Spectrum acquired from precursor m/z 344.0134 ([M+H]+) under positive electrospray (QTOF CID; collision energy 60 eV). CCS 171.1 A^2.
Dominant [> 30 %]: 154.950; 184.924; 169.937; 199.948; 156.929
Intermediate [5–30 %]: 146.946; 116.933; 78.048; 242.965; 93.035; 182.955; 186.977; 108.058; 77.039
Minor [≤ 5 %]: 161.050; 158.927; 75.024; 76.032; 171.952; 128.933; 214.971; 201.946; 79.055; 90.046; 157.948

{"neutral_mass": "343.0055", "formula": "C13H14BrNO5", "rdbe": "7", "groups": "carboxylic acid, amide, methoxy, benzene ring, aryl bromide", "smiles": "COc1cc(C(=O)NC2(C(=O)O)CC2)cc(OC)c1Br"}
